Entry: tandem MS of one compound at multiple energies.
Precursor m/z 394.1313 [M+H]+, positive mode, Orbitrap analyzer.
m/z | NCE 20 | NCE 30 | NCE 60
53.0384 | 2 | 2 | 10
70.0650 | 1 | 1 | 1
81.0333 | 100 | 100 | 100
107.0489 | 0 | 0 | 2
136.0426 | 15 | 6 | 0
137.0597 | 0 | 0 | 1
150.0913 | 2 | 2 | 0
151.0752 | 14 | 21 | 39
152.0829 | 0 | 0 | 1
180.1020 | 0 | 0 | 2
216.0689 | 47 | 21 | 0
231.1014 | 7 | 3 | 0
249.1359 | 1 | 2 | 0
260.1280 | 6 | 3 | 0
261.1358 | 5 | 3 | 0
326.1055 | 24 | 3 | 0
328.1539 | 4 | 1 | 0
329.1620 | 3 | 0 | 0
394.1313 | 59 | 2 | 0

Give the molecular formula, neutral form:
C19H23NO6S
Translate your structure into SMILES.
COc1ccc(CC(=O)N2CCC(S(=O)(=O)Cc3ccco3)C2)cc1OC
